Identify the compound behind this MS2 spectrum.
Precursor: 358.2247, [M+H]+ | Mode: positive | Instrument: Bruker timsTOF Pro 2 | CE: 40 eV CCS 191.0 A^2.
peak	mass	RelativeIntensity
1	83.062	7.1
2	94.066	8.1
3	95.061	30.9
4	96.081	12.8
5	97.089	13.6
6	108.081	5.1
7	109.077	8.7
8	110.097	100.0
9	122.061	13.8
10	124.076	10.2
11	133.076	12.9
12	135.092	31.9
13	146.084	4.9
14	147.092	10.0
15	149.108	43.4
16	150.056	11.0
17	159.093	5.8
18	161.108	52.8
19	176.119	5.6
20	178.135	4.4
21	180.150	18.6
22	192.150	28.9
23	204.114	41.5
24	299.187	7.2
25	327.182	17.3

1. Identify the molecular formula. C19H27N5O2
2. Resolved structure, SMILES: CN1CCCC(CNC(=O)c2noc3c2CCCC3)C1c1ccnn1C
